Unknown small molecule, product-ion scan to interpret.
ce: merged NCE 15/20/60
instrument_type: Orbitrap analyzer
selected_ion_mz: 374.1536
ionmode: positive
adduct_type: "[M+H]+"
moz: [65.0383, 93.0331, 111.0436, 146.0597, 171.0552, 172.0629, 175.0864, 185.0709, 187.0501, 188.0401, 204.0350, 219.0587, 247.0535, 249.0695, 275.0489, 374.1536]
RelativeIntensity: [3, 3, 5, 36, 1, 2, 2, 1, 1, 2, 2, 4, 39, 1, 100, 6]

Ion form [M+H]+; neutral M computed as 374.1536 - 1.0073 = 373.1463.
Of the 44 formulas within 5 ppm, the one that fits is C19H23N3O3S (+0.8 ppm, RDBE 10).
Explained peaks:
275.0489 C13H11N2O3S+, loss of C6H13N
247.0535 C12H11N2O2S+, loss of C7H13NO
219.0587 C11H11N2OS+, loss of C8H13NO2
Which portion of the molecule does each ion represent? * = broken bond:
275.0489 *C(=O)CSc1nccn(-c2ccccc2OC)c1=O
247.0535 *CSc1nccn(-c2ccccc2OC)c1=O
219.0587 *CSc1nccn(-c2ccccc2*)c1=O
Hence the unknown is COc1ccccc1-n1ccnc(SCC(=O)NC2CCCCC2)c1=O, corresponding to C19H23N3O3S.
